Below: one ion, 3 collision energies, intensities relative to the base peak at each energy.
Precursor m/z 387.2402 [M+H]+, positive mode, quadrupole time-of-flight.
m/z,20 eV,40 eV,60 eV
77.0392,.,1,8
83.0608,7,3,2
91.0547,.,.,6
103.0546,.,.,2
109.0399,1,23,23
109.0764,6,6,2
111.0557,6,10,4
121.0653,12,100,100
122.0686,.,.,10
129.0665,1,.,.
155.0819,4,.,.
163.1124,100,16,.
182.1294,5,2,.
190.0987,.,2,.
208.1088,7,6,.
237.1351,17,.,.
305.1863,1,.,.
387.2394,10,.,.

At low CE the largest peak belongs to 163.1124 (C11H15O+); by high CE, 121.0653 (C8H9O+) is largest.
{"fragments": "237.1351 C11H17N4O2+; 163.1124 C11H15O+; 121.0653 C8H9O+; 111.0557 C5H7N2O+; 109.0399 C5H5N2O+", "formula": "C21H30N4O3", "smiles": "CCCOc1ccc(CNC(=O)N2CCOC(C)(c3cnn(C)c3)C2)c(C)c1"}
